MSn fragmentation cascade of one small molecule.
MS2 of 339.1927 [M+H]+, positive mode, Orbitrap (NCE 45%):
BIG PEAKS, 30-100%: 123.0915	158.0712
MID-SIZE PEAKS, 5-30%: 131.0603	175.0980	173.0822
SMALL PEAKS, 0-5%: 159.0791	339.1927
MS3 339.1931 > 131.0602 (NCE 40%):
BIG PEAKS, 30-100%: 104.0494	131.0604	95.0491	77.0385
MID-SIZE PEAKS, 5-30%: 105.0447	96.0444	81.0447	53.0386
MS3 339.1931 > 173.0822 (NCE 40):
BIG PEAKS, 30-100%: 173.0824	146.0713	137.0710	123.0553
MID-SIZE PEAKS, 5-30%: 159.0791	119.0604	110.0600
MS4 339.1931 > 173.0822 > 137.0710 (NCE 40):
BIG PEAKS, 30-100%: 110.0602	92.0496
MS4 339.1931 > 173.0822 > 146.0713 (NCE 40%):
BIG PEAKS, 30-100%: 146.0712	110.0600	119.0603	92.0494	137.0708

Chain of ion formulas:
C18H23N6O+ -(C10H16N4O)-> C8H7N2+
C18H23N6O+ -(C9H14N2O)-> C9H9N4+ -(CHN)-> C8H8N3+
{"formula": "C18H22N6O", "smiles": "Cc1nn(C)c(C)c1CCC(=O)NCc1ccc(-n2ccnc2)nc1"}
